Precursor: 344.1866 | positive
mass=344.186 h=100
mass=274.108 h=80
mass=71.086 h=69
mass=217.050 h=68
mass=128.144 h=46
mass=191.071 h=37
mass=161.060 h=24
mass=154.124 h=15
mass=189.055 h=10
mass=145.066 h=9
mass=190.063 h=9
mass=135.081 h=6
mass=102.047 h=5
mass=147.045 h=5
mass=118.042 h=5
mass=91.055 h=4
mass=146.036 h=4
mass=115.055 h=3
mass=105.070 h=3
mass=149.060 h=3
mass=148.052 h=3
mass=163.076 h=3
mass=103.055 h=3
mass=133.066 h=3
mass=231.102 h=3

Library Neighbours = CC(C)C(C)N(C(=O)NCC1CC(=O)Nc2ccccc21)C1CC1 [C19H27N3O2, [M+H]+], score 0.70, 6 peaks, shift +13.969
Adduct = [M+H]+
Formula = C20H25NO4
Precursor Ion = C20H26NO4+
Fragments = 274.108 C15H16NO4+; 217.050 C12H9O4+; 71.086 C5H11+
Groups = amide; methoxy; benzene ring
Smiles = COc1ccc2c(CC(=O)N(C3CC3)C(C)C(C)C)cc(=O)oc2c1
Instrument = Bruker timsTOF Pro 2
Collision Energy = 20/40/60 eV combined
Ccs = 186.1
